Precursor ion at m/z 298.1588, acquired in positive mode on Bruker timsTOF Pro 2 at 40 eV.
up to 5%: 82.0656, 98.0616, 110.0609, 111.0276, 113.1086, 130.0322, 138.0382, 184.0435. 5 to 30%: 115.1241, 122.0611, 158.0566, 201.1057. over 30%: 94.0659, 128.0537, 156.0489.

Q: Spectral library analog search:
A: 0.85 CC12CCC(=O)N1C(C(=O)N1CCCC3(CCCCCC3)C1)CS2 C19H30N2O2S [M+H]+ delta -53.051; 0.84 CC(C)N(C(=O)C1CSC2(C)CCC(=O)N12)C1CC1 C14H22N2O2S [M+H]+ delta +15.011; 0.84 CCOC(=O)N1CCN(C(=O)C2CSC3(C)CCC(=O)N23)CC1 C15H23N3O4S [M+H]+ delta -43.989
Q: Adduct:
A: [M+H]+
Q: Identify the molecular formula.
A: C14H23N3O2S
Q: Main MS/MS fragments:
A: 156.0489 C7H10NOS+, 128.0537 C6H10NS+, 94.0659 C6H8N+
Q: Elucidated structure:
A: CC1CN(C)CCN1C(=O)C1CSC2(C)CCC(=O)N12
